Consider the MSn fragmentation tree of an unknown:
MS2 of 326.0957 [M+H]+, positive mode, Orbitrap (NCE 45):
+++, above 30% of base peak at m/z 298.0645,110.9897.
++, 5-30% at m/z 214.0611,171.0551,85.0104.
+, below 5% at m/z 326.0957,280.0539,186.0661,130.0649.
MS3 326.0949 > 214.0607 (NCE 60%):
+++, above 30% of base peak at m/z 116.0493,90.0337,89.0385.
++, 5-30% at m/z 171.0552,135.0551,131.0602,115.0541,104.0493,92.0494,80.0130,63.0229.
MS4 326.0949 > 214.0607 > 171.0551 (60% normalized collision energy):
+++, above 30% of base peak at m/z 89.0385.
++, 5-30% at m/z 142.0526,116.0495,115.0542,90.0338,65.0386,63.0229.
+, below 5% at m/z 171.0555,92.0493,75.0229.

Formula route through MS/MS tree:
C17H16N3O2S+ -(C6H8S)-> C11H8N3O2+ -(CHNO)-> C10H7N2O+
FORMULA: C17H15N3O2S
SMILES: CCOc1ccc(-c2cccc(NC(=O)c3cccs3)c2)nn1
NAME: N-[3-(6-ethoxypyridazin-3-yl)phenyl]thiophene-2-carboxamide
